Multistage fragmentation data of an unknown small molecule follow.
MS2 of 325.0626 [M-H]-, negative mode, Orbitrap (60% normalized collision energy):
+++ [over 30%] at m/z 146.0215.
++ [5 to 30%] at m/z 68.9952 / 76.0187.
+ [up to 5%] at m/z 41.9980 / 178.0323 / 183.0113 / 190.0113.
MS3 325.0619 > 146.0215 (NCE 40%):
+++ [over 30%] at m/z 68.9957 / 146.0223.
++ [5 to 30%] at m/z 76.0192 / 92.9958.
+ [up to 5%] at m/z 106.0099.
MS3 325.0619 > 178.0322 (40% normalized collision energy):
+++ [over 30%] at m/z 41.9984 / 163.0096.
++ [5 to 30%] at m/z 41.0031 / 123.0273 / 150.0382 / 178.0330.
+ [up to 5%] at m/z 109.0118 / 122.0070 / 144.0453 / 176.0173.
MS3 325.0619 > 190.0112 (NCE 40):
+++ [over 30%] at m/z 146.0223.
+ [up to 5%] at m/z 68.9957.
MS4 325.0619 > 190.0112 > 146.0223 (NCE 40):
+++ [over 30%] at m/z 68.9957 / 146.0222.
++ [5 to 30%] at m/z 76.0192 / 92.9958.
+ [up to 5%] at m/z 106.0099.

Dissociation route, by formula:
C15H12F3N2OS- -(C9H9NOS)-> C6H3F3N-
C15H12F3N2OS- -(C6H4F3N)-> C9H8NOS-
{"formula": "C15H13F3N2OS", "smiles": "C1(CNC(=O)c2ccc(C(F)(F)F)nc2)(c2ccsc2)CC1"}
